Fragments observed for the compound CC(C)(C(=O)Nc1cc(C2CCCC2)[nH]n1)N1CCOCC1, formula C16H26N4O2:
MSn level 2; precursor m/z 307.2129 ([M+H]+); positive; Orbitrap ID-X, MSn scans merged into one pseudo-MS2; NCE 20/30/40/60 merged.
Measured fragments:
m/z = 42.0339 44.0495 69.0573 84.0807 128.1068 152.1181 162.1025 180.1131 192.1494 202.1338 220.1445 307.2133
height = 13 6 5 27 100 5 8 11 8 5 6 15
ion = [C2H4N+] [C2H6N+] [C4H7N+] [C5H10N+] [C7H14NO+] [C8H14N3+] [C9H12N3+] [C9H14N3O+] [C11H18N3+] [C12H16N3+] [C12H18N3O+] [C16H27N4O2+]
